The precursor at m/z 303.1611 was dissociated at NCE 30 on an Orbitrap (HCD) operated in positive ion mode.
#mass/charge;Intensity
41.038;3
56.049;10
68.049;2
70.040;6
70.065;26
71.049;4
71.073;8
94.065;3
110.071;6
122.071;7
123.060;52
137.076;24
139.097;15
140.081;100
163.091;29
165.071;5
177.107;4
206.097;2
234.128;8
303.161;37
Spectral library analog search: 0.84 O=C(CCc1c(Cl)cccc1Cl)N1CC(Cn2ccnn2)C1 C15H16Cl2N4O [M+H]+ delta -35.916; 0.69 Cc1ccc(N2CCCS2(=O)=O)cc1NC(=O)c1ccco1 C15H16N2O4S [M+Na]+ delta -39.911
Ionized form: [M+H]+
Candidate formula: C16H19FN4O
What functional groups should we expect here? amide, benzene ring, aryl fluoride
Structure, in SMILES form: Cc1cc(CCC(=O)N2CC(Cn3ccnn3)C2)ccc1F
